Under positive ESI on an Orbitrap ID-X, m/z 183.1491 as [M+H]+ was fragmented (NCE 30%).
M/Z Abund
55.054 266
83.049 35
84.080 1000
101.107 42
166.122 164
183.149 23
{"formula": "C10H18N2O", "diagnostic_ions": "84.080 = tetrahydropyridinium (piperidine type)", "groups": "amide, primary amine, piperidine", "smiles": "NC1CCCN(C(=O)C2CCC2)C1"}
